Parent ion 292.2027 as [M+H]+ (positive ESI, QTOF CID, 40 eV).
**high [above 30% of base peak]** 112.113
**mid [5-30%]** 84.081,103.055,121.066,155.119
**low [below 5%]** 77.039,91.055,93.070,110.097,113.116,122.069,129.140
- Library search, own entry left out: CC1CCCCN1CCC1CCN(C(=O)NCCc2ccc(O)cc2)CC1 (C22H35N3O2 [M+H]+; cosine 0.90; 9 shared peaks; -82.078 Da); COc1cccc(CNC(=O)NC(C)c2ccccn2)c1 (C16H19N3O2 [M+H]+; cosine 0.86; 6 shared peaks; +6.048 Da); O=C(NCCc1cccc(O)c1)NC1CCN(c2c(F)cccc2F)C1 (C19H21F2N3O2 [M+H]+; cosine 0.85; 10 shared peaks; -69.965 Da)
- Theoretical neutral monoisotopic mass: 291.1947
- What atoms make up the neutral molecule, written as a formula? C16H25N3O2
- Assigned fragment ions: 155.119 C8H15N2O+; 121.066 C8H9O+; 112.113 C7H14N+; 103.055 C8H7+; 93.070 C7H9+; 91.055 C7H7+; 84.081 C5H10N+; 77.039 C6H5+
- Moieties: phenol; tertiary amine; urea; benzene ring; piperidine
- Structure, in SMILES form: C1CCC(NC(=O)NC(C)c2cccc(O)c2)CN1CC
- Compound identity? 3-(1-ethylpiperidin-3-yl)-1-[(1S)-1-(3-hydroxyphenyl)ethyl]urea
